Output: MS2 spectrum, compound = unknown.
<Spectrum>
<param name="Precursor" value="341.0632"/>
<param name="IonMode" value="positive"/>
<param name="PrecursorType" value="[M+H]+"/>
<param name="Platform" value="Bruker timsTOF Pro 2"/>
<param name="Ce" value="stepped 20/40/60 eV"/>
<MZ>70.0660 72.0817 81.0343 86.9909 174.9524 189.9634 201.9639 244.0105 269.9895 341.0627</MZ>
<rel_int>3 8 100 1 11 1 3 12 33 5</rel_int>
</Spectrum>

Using [M+H]+, the arithmetic 341.0632 - 1.0073 gives 340.0559 Da for M.
formula_candidates=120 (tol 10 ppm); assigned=C14H16N2O4S2; error=+2.3 ppm; rdbe=8
The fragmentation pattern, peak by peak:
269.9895 C10H8NO4S2+, loss of pyrrolidine (C4H9N)
244.0105 C9H10NO3S2+, loss of C5H7NO
174.9524 C5H3O3S2+, loss of C9H14N2O
81.0343 C5H5O+, loss of C9H12N2O3S2
72.0817 C4H10N+, loss of C10H7NO4S2
Possible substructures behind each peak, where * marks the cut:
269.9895 *S(=O)(=O)c1ccsc1C(=O)NCc1ccoc1
244.0105 *C(=O)c1sccc1S(=O)(=O)N1CCCC1
174.9524 *C(=O)c1sccc1S(*)(=O)=O
81.0343 *Cc1ccoc1
Match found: C14H16N2O4S2 / c1cc(CNC(=O)c2sccc2S(=O)(=O)N2CCCC2)co1
Caveat: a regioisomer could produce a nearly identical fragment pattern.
